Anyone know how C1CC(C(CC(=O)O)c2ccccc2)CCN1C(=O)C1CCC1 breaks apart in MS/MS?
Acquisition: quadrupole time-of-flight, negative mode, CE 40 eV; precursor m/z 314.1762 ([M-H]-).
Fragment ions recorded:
98.061 <62> [C5H8NO-]
138.092 <89> [C8H12NO-]
157.102 <25> [C12H13-]
159.118 <51> [C12H15-]
164.108 <27> [C10H14NO-]
166.123 <100> [C10H16NO-]
242.156 <26> [C16H20NO-]
314.177 <21> [C19H24NO3-]
CCS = 187.4
